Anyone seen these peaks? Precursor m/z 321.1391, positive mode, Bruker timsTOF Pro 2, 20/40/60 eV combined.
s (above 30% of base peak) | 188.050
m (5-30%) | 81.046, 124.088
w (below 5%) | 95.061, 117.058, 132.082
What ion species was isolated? [M+H]+
What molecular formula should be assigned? C15H20N4O2S
Identify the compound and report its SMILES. CN(CCn1cccn1)S(=O)(=O)N1CCc2ccccc2C1
